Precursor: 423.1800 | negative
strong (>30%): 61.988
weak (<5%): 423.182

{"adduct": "[M+Cl]-", "formula": "C20H28N4O4", "groups": "amide, methoxy, urea, benzene ring, pyrrolidine", "smiles": "C(=O)(c1ccc(C)cc1OC)N1CCC2(NC(=O)CCNC(N)=O)CCCC12", "instrument": "Orbitrap ID-X", "collision_energy": "NCE 20"}
